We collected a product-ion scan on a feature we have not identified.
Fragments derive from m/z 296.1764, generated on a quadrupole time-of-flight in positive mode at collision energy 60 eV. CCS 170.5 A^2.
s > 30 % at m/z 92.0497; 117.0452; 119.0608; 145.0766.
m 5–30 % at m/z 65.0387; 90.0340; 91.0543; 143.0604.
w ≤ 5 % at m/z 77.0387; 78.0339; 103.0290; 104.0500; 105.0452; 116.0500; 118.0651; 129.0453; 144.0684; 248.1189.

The [M+H]+ assignment implies a neutral mass of 296.1764 - 1.0073 = 295.1691 Da.
Elemental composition C18H21N3O (+2.2 ppm, RDBE 10), picked from 15 formulas within 10 ppm.
Formulas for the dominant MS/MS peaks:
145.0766 C9H9N2+, loss of C9H13NO
143.0604 C9H7N2+, loss of C9H15NO
119.0608 C7H7N2+, loss of C11H15NO
117.0452 C7H5N2+, loss of C11H17NO
92.0497 C6H6N+, loss of C12H16N2O
91.0543 C7H7+, loss of C11H15N3O; benzyl/tropylium
90.0340 C6H4N+, loss of C12H18N2O
Bond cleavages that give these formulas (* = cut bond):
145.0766 *Cc1cn2c(C)cccc2n1
143.0604 *Cc1cn2c(C)cccc2n1
119.0608 *c1cn2c(*)cccc2n1
117.0452 *c1cn2c(*)cccc2n1
Record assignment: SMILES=COC(C)c1cccc(NCc2cn3c(C)cccc3n2)c1; formula=C18H21N3O
